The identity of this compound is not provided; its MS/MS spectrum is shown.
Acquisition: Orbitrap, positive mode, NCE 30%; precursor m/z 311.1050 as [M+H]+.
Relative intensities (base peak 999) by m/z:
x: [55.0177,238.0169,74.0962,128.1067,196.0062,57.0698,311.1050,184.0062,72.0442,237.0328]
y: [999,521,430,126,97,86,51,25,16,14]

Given [M+H]+, one obtains M = 311.1050 - 1.0073 = 310.0977 Da.
Candidates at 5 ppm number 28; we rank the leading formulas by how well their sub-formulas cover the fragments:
C12H20F2N2OS2 -2.5 ppm, 100%
C14H18N2O4S -3.2 ppm, 100%
C12H12F2N6O2 -4.1 ppm, 90%
C9H19ClN6O2S -0.5 ppm, 77%
Result: C14H18N2O4S (-3.2 ppm, RDBE 7). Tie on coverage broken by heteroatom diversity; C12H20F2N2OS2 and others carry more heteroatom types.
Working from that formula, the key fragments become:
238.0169 C10H8NO4S+, loss of C4H11N
196.0062 C8H6NO3S+, loss of C6H13NO
128.1067 C7H14NO+, loss of C7H5NO3S
74.0962 C4H12N+, loss of C10H7NO4S
57.0698 C4H9+, loss of C10H10N2O4S; butyl cation
55.0177 C3H3O+, loss of C11H16N2O3S
Cleavage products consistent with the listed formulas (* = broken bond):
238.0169 *C(=O)CCN1C(=O)c2ccccc2S1(=O)=O
196.0062 *CN1C(=O)c2ccccc2S1(=O)=O
128.1067 *CCC(=O)NCC(C)C
74.0962 *NCC(C)C
Annotation: C(CC(=O)NCC(C)C)N1C(=O)c2ccccc2S1(=O)=O, C14H18N2O4S
